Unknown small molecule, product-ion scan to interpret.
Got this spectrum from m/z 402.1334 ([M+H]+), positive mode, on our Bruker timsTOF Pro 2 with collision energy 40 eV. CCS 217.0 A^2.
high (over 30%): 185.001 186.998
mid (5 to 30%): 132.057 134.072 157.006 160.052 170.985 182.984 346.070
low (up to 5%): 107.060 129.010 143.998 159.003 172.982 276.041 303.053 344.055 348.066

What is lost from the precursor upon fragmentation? C4H8 (butene) to 346.070. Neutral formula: C19H20ClN5O3. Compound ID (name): 3-chloro-5-methoxy-4-(2-methylpropoxy)-N-[4-(1H-1,2,3,4-tetrazol-1-yl)phenyl]benzamide. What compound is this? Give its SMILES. COc1cc(C(=O)Nc2ccc(-n3cnnn3)cc2)cc(Cl)c1OCC(C)C.
